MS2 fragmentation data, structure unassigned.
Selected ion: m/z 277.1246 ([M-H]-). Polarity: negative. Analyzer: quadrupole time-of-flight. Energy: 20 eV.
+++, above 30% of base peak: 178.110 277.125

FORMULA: C12H18N6S
SMILES: N(Cc1nnc(C(C)C)n1C)c1nc(C2CC2)ns1
